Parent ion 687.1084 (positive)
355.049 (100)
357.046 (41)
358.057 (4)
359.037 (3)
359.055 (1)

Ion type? [2M+Na]+. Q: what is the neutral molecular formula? C13H17ClN2O4S. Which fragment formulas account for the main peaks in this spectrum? 355.049 C13H17ClN2NaO4S+. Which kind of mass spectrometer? Bruker timsTOF Pro 2. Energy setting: 40 eV. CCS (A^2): 248.4.
